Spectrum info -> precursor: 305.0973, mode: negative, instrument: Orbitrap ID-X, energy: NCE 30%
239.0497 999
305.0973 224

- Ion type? [M-H]-
- Formula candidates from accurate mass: C10H13F3N6O2 (-2.1 ppm), C15H18N2O3S (+2.5 ppm), C20H15FO2 (-3.4 ppm), C12H17ClF2N4O (-4.3 ppm); 25 CHNOPSFCl formulas within 5 ppm
- Write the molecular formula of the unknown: C15H18N2O3S
- RDBE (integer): 8
- Functional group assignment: amide; sulfonamide; benzene ring
- Resolved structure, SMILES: c1cc(S(=O)(=O)NC)ccc1NC(=O)C1CC2C=CC1C2
- Which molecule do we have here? N-[4-(methylsulfamoyl)phenyl]bicyclo[2.2.1]hept-5-ene-2-carboxamide
